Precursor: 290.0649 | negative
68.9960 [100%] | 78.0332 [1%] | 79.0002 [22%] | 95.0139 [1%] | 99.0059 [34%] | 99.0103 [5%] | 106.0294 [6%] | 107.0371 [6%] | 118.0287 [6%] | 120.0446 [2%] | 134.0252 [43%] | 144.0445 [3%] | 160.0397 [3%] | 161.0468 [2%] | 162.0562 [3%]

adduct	[M-H]-
candidate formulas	C12H12F3NO4 (+1.1 ppm), C10H9N7O4 (+2.0 ppm), C7H19ClN3O5P (-10.0 ppm); 44 CHNOPSFCl formulas within 10 ppm
formula	C12H12F3NO4
fragments	134.0252 C7H4NO2-; 118.0287 C7H4NO-; 99.0059 C2H2F3O-; 79.0002 C2HF2O-; 68.9960 CF3-
smiles	O=C(CCOCC(F)(F)F)Nc1ccc2c(c1)OCO2
instrument	Bruker timsTOF Pro 2
collision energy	40 eV
ccs	162.0
